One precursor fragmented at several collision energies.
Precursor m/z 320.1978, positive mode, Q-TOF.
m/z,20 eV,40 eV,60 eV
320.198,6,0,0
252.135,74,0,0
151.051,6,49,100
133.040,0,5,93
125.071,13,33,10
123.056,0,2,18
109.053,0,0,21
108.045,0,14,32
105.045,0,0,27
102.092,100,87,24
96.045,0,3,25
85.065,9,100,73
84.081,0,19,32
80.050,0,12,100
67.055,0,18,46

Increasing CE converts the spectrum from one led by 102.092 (C5H12NO+) to one led by 80.050 (C5H6N+).
Q: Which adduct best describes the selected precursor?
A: [M+H]+
Q: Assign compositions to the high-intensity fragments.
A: 252.135 C12H18N3O3+, 151.051 C7H7N2O2+, 133.040 C7H5N2O+, 125.071 C6H9N2O+, 123.056 C6H7N2O+, 109.053 C6H7NO+, 108.045 C6H6NO+, 105.045 C6H5N2+
Q: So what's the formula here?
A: C17H25N3O3
Q: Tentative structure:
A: O=C(NCc1ccnc(OC2CCCC2)c1)NCC1CCCO1
